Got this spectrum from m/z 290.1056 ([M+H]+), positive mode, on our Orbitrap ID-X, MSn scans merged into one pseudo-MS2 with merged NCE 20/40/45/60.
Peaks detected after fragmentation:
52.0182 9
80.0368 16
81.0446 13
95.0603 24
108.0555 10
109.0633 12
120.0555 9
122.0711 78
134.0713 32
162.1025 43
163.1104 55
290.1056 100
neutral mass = 289.0982
candidate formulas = C15H16ClN3O (+0.5 ppm), C7H18Cl2FN7 (-0.5 ppm), C11H17FN3O3P (-2.9 ppm); 16 CHNOPSFCl formulas within 5 ppm
formula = C15H16ClN3O
fragments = 163.1104 C9H13N3+; 162.1025 C9H12N3+; 134.0713 C7H8N3+; 122.0711 C6H8N3+; 109.0633 C5H7N3+; 108.0555 C5H6N3+; 81.0446 C4H5N2+; 80.0368 C4H4N2+
name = 2-[4-(2-chlorophenoxy)-1-piperidinyl]pyrazine
smiles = Clc1ccccc1OC1CCN(c2cnccn2)CC1
